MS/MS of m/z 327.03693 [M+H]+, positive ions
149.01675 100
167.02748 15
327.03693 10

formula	C15H10N4OS2
precursor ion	C15H11N4OS2+
smiles	O=c1nc(SCc2cccc3nsnc23)[nH]c2ccccc12
instrument	Orbitrap ID-X
collision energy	NCE 20%
